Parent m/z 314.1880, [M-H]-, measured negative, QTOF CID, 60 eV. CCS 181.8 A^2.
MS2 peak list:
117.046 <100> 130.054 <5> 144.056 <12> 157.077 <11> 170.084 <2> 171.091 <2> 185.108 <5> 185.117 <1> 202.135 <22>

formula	C18H25N3O2
smiles	CCC(C)C(NC(=O)CC1CCCO1)c1nc2ccccc2[nH]1
